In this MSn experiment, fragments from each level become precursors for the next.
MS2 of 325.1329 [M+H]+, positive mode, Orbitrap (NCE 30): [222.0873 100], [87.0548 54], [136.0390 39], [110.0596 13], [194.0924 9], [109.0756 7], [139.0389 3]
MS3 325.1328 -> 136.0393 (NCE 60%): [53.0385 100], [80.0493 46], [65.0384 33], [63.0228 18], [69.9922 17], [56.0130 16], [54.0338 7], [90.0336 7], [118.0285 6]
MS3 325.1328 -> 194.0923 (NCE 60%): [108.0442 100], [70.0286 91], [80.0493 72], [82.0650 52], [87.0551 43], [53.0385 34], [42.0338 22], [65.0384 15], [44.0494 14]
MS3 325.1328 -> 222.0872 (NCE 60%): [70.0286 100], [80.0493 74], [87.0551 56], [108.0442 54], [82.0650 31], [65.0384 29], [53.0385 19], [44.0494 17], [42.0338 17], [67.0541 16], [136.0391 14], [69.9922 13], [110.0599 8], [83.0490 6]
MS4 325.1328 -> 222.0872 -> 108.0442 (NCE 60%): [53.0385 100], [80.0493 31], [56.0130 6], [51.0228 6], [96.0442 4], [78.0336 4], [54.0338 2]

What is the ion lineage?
C14H21N4O3S+ -(C7H15N3OS)-> C7H6NO2+
C14H21N4O3S+ -(C5H9NOS)-> C9H12N3O2+
C14H21N4O3S+ -(C4H9NS)-> C10H12N3O3+ -(C4H6N2O2)-> C6H6NO+
FORMULA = C14H20N4O3S
SMILES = c1ccc(C(CNC(=O)N2CCNC2=O)N2CCSCC2)o1
